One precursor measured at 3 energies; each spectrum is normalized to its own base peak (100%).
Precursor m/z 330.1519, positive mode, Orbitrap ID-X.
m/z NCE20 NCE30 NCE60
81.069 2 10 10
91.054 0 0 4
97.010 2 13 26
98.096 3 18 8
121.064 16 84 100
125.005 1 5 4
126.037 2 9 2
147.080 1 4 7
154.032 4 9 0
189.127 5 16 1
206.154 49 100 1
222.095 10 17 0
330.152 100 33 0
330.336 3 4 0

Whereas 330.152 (C19H24NO2S+) is the most intense fragment under gentle conditions, 121.064 (C8H9O+) prevails under harsh ones.
Adduct: [M+H]+
Fragments: 222.095 C12H16NOS+, 206.154 C13H20NO+, 189.127 C13H17O+, 121.064 C8H9O+, 98.096 C6H12N+, 97.010 C5H5S+, 81.069 C6H9+
Formula: C19H23NO2S
Smiles: c1cscc1CC(=O)N1CCCCC(c2ccc(OC)cc2)C1
